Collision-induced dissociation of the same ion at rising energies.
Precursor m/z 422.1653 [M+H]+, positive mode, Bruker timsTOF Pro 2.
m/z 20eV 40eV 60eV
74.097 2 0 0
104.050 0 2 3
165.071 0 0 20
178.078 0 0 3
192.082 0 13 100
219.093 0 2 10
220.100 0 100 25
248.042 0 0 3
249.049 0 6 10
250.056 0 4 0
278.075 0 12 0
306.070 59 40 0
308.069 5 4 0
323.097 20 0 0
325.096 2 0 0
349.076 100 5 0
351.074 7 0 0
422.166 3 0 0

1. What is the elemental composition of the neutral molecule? C22H23N5O2S
2. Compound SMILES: C(C)(C)(C)NC(=O)NC(=O)CSc1nnc(-c2ccccc2)c(-c2ccccc2)n1
3. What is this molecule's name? 3-tert-butyl-1-{2-[(5,6-diphenyl-1,2,4-triazin-3-yl)sulfanyl]acetyl}urea
